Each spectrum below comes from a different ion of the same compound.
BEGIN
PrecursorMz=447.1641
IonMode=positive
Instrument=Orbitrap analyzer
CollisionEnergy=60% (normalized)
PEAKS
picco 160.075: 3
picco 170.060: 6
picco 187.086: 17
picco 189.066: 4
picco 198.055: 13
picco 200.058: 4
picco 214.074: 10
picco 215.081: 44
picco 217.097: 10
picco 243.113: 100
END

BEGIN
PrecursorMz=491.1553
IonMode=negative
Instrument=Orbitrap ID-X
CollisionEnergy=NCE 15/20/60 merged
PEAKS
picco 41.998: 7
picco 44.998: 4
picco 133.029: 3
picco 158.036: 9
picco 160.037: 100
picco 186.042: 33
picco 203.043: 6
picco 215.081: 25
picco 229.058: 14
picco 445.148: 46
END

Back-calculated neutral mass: 446.1568 from 447.1641 as [M+H]+, 446.1571 from 491.1553 as [M+HCOO]-.
Write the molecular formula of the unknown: C22H21F3N4O3. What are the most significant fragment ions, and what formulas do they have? from the [M+HCOO]- precursor, 445.148 C22H20F3N4O3-, 41.998 CNO-. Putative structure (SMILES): CCOc1ccc(-c2ccc(=O)n(CCNC(=O)Nc3ccc(C(F)(F)F)cc3)n2)cc1.
